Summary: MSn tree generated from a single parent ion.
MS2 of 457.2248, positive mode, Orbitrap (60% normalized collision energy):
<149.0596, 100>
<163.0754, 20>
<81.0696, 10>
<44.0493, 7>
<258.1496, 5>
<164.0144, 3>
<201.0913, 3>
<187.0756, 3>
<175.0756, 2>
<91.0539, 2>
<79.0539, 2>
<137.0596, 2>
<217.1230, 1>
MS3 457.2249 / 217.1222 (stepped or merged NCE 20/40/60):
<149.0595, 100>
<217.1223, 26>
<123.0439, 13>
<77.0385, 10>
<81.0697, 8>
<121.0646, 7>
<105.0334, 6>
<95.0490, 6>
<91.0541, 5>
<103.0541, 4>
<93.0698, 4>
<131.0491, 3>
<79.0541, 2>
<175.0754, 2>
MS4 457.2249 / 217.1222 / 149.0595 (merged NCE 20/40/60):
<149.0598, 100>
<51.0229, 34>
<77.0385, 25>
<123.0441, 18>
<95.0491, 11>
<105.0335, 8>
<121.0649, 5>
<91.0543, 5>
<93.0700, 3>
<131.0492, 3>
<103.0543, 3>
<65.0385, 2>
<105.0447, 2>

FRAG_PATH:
C24H30FN4O4+, minus C10H13FN4O2 gives C14H17O2+, minus C5H8 gives C9H9O2+
PRECURSOR_TYPE: [M+NH4]+. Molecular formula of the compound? C24H26FN3O4. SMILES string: CC1c2cc3c(cc2C2(CCCC2)CN1C(=O)Nc1ccc(F)c(C(N)=O)c1)OCCO3.
